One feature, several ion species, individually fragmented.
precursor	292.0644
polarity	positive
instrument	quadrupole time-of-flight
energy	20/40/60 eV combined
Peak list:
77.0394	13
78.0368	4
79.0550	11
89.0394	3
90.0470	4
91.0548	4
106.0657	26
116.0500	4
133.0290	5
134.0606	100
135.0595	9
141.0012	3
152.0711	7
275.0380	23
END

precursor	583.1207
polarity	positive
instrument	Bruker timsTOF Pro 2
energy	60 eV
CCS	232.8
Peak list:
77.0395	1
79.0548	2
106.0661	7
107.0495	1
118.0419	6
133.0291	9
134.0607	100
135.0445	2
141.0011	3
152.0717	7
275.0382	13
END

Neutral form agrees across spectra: 291.0571 from 292.0644 as [M+H]+; 291.0567 from 583.1207 as [2M+H]+.
Formula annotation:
C14H13NO4S
Give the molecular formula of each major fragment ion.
from the [M+H]+ precursor, 275.0380 C14H11O4S+, 134.0606 C8H8NO+, 106.0657 C7H8N+, 79.0550 C6H7+, 77.0394 C6H5+
Please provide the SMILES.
NC(=O)c1cccc(CS(=O)(=O)c2ccc(O)cc2)c1
